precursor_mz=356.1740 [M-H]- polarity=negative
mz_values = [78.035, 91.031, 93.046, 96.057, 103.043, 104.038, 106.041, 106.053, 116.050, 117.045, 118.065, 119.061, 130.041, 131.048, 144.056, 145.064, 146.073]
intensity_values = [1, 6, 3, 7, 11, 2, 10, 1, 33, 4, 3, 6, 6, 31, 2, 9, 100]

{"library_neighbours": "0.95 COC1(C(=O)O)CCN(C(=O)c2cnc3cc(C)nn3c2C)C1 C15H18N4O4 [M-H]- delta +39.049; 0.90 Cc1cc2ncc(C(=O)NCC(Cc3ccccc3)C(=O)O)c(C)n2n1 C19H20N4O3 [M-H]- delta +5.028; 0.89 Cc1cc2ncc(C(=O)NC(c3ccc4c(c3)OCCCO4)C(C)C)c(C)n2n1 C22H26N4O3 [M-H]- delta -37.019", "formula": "C18H23N5O3", "fragments": "146.073 C8H8N3-, 119.061 C7H7N2-, 103.043 C7H5N-", "smiles": "Cc1cc2ncc(C(=O)NC3CCC(=O)NC3C3CCCO3)c(C)n2n1", "instrument": "Bruker timsTOF Pro 2", "collision_energy": "60 eV", "ccs": "191.4"}
